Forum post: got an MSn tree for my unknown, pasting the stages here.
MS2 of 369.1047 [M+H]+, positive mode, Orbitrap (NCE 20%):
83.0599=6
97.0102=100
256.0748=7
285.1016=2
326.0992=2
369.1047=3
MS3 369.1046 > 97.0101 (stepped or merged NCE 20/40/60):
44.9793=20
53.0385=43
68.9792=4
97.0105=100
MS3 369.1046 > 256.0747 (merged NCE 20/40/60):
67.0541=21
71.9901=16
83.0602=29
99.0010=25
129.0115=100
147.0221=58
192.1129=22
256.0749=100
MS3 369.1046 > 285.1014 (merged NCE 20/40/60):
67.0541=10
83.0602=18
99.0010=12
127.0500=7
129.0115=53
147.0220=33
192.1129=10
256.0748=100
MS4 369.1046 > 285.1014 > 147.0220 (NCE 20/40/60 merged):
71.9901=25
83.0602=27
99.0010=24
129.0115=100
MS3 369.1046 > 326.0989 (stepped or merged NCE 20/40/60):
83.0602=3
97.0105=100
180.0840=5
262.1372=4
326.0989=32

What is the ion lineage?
C15H21N4O3S2+ -(C10H16N4O3S)-> C5H5S+
C15H21N4O3S2+ -(C5H7NS)-> C10H14N3O3S+
C15H21N4O3S2+ -(C4H4S)-> C11H17N4O3S+ -(C7H10N2O)-> C4H7N2O2S+
C15H21N4O3S2+ -(CHNO)-> C14H20N3O2S2+
formula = C15H20N4O3S2
smiles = Cn1ccnc1S(=O)(=O)C1CCN(C(=O)NCc2cccs2)CC1
